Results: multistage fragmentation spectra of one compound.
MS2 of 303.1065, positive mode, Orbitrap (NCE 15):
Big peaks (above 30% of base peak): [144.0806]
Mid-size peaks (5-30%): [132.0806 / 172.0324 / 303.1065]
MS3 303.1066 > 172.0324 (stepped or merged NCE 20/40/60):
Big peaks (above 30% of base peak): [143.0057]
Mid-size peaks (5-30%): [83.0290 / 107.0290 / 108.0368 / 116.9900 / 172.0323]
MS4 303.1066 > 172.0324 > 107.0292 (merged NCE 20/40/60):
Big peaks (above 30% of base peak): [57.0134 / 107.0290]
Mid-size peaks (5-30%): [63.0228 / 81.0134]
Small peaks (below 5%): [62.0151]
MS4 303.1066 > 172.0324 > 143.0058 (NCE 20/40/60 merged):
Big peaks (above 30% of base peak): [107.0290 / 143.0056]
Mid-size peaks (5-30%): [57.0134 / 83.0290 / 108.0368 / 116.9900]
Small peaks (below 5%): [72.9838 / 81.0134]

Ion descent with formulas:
C17H17ClFN2+ -(C9H9N)-> C8H8ClFN+ -(CH4ClN)-> C7H4F+
C17H17ClFN2+ -(C9H9N)-> C8H8ClFN+ -(CH3N)-> C7H5ClF+
Q: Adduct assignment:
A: [M+H]+
Q: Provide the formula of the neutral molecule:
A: C17H16ClFN2
Q: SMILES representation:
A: c1cccc2[nH]cc(CCNCc3c(F)cccc3Cl)c12
